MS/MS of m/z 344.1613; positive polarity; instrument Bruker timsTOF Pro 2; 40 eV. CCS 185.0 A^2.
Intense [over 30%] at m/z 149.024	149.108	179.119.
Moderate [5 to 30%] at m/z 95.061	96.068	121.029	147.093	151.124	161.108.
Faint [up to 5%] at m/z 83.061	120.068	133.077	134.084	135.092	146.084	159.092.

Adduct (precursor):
[M+H]+
What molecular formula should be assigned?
C18H21N3O4
Tentative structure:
Cn1ccnc1C(NC(=O)c1ccc2c(c1)OCO2)C1CCOCC1
